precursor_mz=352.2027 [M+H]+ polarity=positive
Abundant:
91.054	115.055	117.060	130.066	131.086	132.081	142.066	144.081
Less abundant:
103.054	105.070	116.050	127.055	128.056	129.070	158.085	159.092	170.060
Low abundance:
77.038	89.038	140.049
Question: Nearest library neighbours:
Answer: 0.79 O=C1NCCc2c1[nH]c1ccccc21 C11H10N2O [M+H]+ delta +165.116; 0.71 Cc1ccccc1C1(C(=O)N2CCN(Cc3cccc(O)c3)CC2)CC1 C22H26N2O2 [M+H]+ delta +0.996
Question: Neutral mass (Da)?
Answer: 351.1947
Question: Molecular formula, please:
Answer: C21H25N3O2
Question: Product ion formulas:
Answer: 142.066 C10H8N+, 132.081 C9H10N+, 130.066 C9H8N+, 115.055 C9H7+, 91.054 C7H7+
Question: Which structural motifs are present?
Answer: amide, alcohol, primary amine, benzene ring, indole
Question: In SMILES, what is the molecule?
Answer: NC(Cc1c[nH]c2ccccc12)C(=O)NCC(CCO)c1ccccc1
Question: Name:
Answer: (2R)-2-amino-N-(4-hydroxy-2-phenylbutyl)-3-(1H-indol-3-yl)propanamide
Question: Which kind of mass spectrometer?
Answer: Bruker timsTOF Pro 2
Question: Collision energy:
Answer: 60 eV
Question: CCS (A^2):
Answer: 187.4
